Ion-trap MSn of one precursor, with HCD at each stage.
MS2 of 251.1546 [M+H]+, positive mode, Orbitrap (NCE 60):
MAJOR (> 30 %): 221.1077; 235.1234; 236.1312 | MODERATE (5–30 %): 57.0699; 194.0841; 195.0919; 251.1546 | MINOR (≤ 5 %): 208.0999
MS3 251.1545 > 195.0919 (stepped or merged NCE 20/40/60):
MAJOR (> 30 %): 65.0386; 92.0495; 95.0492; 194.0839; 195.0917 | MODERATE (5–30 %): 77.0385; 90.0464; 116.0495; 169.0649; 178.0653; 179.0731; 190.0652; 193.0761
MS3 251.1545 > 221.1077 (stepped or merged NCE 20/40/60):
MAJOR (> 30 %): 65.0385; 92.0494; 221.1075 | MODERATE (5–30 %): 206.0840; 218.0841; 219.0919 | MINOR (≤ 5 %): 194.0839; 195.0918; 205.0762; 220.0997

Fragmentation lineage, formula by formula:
C17H19N2+ -(C4H8)-> C13H11N2+
C17H19N2+ -(C2H6)-> C15H13N2+
1. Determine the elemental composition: C17H18N2
2. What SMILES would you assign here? CC(C)(C)c1ccc(-c2nc3ccccc3[nH]2)cc1
